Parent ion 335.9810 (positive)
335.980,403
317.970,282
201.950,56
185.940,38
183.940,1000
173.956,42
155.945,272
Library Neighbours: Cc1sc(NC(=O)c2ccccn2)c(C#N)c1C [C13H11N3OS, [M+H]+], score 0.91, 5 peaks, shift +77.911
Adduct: [M+H]+
Formula: C13H10BrN3OS
Precursor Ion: C13H11BrN3OS+
Fragments: 317.970 C13H9BrN3S+; 183.940 C6H3BrNO+; 155.945 C5H3BrN+
Rdbe: 10
Smiles: C(#N)c1cc(CC)sc1NC(=O)c1ccc(Br)cn1
Instrument: Bruker timsTOF Pro 2
Collision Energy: 20 eV
Ccs: 170.4
